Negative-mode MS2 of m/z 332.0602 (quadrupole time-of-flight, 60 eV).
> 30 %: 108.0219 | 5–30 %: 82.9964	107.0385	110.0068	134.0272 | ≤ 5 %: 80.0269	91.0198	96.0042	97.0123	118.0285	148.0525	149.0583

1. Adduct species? [M-H]-
2. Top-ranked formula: C16H15NO5S
3. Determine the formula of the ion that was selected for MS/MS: C16H14NO5S-
4. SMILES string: CC1Oc2ccccc2OC1C(=O)NCc1ccc(C(=O)O)s1
